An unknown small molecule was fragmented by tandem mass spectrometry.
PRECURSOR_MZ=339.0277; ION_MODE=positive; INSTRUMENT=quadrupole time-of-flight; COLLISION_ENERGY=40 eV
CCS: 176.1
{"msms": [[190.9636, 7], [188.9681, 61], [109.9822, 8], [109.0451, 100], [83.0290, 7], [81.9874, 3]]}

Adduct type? [M+H]+. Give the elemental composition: C14H11FN2O3S2. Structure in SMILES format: s1cc(-c2nc(Cc3ccccc3F)no2)cc1S(C)(=O)=O. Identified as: 3-[(2-fluorophenyl)methyl]-5-(5-methanesulfonylthiophen-3-yl)-1,2,4-oxadiazole.
